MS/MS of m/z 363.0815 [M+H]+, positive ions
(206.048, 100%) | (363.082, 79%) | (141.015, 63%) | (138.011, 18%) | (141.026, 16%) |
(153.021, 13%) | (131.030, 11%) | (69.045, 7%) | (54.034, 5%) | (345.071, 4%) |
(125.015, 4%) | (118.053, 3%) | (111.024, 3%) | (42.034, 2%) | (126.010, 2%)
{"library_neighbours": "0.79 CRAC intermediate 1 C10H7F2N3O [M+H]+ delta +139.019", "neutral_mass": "362.0746", "formula": "C17H13ClF2N4O", "precursor_ion": "C17H14ClF2N4O+", "groups": "amide, benzene ring, aryl fluoride, aryl chloride", "smiles": "O=C(NCCc1nc(-c2ccc(Cl)cc2)n[nH]1)c1cc(F)cc(F)c1", "instrument": "Orbitrap ID-X", "collision_energy": "NCE 15/20/60 merged"}
